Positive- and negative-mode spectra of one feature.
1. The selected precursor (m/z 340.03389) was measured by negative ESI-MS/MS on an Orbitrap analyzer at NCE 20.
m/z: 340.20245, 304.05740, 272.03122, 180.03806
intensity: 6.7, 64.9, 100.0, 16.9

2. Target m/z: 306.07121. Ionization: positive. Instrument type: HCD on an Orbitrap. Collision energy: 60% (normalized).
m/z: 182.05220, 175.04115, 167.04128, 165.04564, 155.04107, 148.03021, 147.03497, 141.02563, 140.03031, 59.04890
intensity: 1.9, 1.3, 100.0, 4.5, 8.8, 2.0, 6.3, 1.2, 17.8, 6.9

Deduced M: 305.0645 from 340.03389 as [M+Cl]-, 305.0639 from 306.07121 as [M+H]+.
FORMULA: C11H13F2N3O3S
FRAGMENTS: from the [M+Cl]- precursor, 304.05740 C11H12F2N3O3S-; 272.03122 C10H8F2N3O2S-; 180.03806 C8H4F2N3-
SMILES: c1(F)ccc2[nH]c(CNS(=O)(=O)CCOC)nc2c1F
NAME: N-[(4,5-difluoro-1H-1,3-benzodiazol-2-yl)methyl]-2-methoxyethane-1-sulfonamide
